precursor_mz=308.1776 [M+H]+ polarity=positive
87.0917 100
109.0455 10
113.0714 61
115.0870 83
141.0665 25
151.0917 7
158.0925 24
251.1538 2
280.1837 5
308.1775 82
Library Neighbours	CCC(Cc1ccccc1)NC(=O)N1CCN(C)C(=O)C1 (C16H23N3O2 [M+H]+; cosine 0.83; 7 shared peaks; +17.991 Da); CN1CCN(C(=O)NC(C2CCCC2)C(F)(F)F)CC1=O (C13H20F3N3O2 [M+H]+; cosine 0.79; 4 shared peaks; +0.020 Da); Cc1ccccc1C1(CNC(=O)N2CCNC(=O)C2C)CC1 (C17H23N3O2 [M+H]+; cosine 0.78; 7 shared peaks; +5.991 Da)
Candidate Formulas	C13H23F2N3O3 (-1.4 ppm), C16H22FN3O2 (+2.3 ppm), C19H21N3O (+6.1 ppm), C11H22F5N3O (+6.6 ppm); 15 CHNOPSFCl formulas within 10 ppm
Formula	C16H22FN3O2
Precursor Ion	C16H23FN3O2+
Fragments	115.0870 C5H11N2O+; 113.0714 C5H9N2O+; 87.0917 C4H11N2+
Smiles	CC1CN(C(=O)NCC(C)(C)c2cccc(F)c2)CC(=O)N1
Instrument	Bruker timsTOF Pro 2
Collision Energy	20 eV
Ccs	171.4
